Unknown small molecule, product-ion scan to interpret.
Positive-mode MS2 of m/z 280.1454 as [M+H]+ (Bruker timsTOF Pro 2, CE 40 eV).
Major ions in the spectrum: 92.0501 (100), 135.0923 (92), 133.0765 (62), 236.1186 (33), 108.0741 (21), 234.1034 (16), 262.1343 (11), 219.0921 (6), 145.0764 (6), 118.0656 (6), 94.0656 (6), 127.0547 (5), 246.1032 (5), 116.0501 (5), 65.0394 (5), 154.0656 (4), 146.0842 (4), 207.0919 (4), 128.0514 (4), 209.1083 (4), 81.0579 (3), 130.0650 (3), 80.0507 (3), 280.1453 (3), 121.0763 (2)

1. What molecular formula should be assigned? C17H17N3O
2. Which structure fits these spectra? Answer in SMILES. Cc1cccc(N2CCOC(c3cccc(C#N)c3)C2)n1
